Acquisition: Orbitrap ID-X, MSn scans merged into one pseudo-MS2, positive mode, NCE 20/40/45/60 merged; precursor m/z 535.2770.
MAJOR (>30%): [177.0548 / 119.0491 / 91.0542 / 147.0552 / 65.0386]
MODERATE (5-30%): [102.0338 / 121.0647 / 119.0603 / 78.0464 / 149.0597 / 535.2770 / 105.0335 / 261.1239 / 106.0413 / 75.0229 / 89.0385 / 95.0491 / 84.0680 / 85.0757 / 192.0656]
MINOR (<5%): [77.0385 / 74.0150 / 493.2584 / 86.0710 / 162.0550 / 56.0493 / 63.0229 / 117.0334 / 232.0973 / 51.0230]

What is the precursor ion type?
[M+H]+
What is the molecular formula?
C27H34N8O4
Elemental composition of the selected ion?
C27H35N8O4+
Fragment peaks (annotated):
177.0548 C10H9O3+; 119.0491 C8H7O+; 91.0542 C7H7+
Marker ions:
105.0335 = benzoyl; 91.0542 = benzyl/tropylium
Detected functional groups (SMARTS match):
ester; amide; methoxy; tertiary amine; guanidine; benzene ring; piperazine
Structure, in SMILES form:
COC(=O)c1cc(CN2CCN(C(=N)N)CC2)cc(C(=O)N2CCN(C(=O)c3ccc(C(=N)N)cc3)CC2)c1
